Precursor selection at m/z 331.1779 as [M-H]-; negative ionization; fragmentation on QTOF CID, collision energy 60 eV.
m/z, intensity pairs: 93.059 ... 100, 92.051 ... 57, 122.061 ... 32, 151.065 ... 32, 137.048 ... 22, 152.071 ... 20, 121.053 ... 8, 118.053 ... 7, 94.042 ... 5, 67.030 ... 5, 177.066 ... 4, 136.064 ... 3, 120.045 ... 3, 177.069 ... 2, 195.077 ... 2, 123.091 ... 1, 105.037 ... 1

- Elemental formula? C17H24N4O3
- Which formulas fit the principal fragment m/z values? 122.061 C7H8NO-, 93.059 C6H7N-, 92.051 C6H6N-
- Top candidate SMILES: Cc1c(C(=O)NCc2nccn2CC(C)C)[nH]c(C)c1C(=O)OC
- Name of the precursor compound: methyl 2,4-dimethyl-5-({[1-(2-methylpropyl)-1H-imidazol-2-yl]methyl}carbamoyl)-1H-pyrrole-3-carboxylate
